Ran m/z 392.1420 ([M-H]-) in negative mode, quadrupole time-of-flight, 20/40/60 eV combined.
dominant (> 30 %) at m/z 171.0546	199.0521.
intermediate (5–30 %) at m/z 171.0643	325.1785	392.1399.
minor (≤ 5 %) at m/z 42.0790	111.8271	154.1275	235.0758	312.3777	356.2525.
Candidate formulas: C16H25ClF5NO2 (-0.3 ppm), C22H20FN3O3 (+1.0 ppm), C19H25Cl2N5 (+1.5 ppm), C13H30F2N3O2PS2 (+1.9 ppm), C17H26F2NO5P (-6.1 ppm); 122 CHNOPSFCl formulas within 10 ppm
What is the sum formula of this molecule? C22H20FN3O3
Any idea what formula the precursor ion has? C22H19FN3O3-
Key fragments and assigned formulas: 171.0546 C10H7N2O-
The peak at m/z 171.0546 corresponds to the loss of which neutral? C12H12FNO2
Predicted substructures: amide; benzene ring; furan; pyrimidine; aryl fluoride
Best-matching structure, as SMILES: CC(C)C(NC(=O)Cn1cnc2c(oc3ccccc32)c1=O)c1ccc(F)cc1
